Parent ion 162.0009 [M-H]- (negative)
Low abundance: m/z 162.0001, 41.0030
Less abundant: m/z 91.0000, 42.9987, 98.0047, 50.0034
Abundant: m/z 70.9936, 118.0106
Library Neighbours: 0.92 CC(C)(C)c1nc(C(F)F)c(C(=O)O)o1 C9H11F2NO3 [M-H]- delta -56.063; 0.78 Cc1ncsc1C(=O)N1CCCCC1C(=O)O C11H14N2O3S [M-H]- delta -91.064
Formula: C5H3F2NO3
Fragments: 118.0106 C4H2F2NO-; 98.0047 C4HFNO-; 50.0034 C3N-
Rdbe: 4
Smiles: O=C(O)c1ocnc1C(F)F
Instrument: Orbitrap ID-X, MSn scans merged into one pseudo-MS2
Collision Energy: merged NCE 15/20/40/60
